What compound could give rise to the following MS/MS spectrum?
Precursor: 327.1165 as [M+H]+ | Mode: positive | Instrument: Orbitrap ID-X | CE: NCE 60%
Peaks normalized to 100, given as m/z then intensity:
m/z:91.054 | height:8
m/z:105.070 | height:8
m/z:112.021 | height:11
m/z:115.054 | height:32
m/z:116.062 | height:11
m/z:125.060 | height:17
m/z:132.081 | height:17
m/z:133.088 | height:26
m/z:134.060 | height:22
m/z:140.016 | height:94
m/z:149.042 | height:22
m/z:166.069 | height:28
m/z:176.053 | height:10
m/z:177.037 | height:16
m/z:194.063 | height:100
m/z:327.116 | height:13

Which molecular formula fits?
C18H18N2O2S
Inferred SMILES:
s1c2c(c3c(Oc4cccc(OC)c4)ncnc13)CCCCC2
